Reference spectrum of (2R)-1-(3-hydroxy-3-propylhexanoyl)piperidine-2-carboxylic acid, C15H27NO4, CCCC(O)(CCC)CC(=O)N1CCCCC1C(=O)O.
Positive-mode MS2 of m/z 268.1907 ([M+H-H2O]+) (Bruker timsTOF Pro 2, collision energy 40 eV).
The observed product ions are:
130.087 287
128.071 165
97.102 30
84.081 999
69.070 118
Collision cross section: 164.7
